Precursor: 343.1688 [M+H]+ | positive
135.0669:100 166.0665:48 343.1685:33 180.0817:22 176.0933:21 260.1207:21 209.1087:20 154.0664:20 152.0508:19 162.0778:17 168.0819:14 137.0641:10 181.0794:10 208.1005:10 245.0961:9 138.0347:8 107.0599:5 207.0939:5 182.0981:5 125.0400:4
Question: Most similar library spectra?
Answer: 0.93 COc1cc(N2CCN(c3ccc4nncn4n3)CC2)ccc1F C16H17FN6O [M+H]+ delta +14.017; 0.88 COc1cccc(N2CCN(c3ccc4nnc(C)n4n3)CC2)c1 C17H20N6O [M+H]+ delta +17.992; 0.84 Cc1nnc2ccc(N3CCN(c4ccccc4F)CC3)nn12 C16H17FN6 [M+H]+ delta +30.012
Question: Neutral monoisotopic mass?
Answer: 342.1604
Question: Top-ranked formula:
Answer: C17H19FN6O
Question: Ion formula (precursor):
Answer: C17H20FN6O+
Question: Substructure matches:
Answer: methoxy; aniline nitrogen; benzene ring; piperazine; aryl fluoride
Question: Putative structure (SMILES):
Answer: COc1cc(N2CCN(c3ccc4nnc(C)n4n3)CC2)ccc1F
Question: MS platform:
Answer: Bruker timsTOF Pro 2
Question: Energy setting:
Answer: 40 eV
Question: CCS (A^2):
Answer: 187.3
